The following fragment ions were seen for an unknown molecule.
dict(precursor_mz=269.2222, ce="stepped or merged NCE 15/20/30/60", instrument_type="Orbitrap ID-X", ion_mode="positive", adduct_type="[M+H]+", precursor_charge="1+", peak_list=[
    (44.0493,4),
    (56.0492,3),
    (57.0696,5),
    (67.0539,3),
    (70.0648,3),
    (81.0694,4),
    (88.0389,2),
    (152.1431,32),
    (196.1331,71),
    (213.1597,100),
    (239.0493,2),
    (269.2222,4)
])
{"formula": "C15H28N2O2", "smiles": "CC(C)(C)OC(=O)N1CCC2(CCCCC2N)CC1"}
